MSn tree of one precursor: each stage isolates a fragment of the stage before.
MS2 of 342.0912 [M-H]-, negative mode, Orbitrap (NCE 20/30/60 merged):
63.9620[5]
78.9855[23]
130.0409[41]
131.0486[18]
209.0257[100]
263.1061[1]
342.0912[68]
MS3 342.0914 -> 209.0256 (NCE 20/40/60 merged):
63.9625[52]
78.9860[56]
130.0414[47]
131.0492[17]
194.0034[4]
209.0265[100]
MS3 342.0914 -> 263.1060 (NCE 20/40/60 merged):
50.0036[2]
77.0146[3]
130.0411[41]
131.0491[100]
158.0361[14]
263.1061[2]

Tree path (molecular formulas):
C17H16N3O3S- -(CH3O2S)-> C16H13N3O-
{"formula": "C17H17N3O3S", "smiles": "CC(c1ccccc1)c1nc(-c2ccc(NS(C)(=O)=O)cc2)no1"}
